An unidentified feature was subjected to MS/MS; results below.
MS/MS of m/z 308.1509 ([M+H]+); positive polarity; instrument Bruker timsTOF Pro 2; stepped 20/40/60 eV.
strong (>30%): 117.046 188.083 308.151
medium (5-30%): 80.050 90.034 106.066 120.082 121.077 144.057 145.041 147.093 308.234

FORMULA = C17H17N5O
SMILES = Cc1nc(C(=O)N2CCNC(c3ccncc3)C2)ccc1C#N
